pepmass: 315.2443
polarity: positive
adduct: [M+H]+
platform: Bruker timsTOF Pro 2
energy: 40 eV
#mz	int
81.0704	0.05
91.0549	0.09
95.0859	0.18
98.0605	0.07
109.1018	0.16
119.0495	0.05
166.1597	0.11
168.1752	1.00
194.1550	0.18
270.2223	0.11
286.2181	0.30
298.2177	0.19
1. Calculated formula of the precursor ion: C20H31N2O+
2. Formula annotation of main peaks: 298.2177 C20H28NO+, 286.2181 C19H28NO+, 270.2223 C19H28N+, 194.1550 C12H20NO+, 168.1752 C11H22N+, 166.1597 C11H20N+, 109.1018 C8H13+, 95.0859 C7H11+
3. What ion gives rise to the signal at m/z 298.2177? C20H28NO+
4. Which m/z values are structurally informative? 91.0549 = benzyl/tropylium
5. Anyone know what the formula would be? C20H30N2O
6. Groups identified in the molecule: amide, primary amine, benzene ring, piperidine
7. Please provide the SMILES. NCC(C(=O)N1CCCC(C2CCCCC2)C1)c1ccccc1
8. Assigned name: 3-amino-1-(3-cyclohexylpiperidin-1-yl)-2-phenylpropan-1-one
